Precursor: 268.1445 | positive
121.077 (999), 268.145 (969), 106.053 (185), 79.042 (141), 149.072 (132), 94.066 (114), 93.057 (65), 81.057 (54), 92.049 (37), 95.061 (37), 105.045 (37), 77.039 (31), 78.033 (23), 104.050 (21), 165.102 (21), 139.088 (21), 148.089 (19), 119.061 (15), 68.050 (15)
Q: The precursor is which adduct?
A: [M+H-H2O]+
Q: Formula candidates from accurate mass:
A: C16H19N3O2 (+0.2 ppm), C9H19N9S (-2.2 ppm), C14H18F3N3 (+8.8 ppm), C12H15N9 (+9.6 ppm); 22 CHNOPSFCl formulas within 10 ppm
Q: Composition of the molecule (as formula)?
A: C16H19N3O2
Q: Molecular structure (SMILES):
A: Cc1ccc(CNC2CCCN(c3cccnc3)C2=O)o1
Q: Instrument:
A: Bruker timsTOF Pro 2
Q: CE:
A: 20/40/60 eV combined
Q: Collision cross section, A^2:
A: 161.5
